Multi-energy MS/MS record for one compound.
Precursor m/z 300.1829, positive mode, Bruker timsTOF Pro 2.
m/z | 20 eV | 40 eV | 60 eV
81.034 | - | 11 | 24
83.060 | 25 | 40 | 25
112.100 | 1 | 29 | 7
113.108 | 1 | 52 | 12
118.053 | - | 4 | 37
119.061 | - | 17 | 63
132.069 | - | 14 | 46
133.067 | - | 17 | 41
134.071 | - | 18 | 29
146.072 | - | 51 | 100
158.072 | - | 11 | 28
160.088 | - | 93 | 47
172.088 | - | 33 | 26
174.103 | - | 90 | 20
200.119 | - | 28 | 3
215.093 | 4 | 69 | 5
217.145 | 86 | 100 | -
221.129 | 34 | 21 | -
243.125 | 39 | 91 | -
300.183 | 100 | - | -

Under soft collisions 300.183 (C16H22N5O+) leads; under hard collisions 146.072 (C8H8N3+) leads.
{"adduct": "[M+H]+", "formula": "C16H21N5O", "smiles": "O=C(NC1CC1)N1CCCN(c2nc3ccccc3[nH]2)CC1", "name": "4-(1H-1,3-benzodiazol-2-yl)-N-cyclopropyl-1,4-diazepane-1-carboxamide"}
